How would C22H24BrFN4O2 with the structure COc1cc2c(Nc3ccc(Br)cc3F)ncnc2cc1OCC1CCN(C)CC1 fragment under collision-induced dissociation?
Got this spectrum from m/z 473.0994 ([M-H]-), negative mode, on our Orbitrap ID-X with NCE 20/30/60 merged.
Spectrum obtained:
- INTENSE, over 30%: 78.9184,269.9660,297.9608,325.9557,340.9794,453.0919,473.0983
- MODERATE, 5 to 30%: 233.0585,261.0533,270.9497,311.9766,339.9714
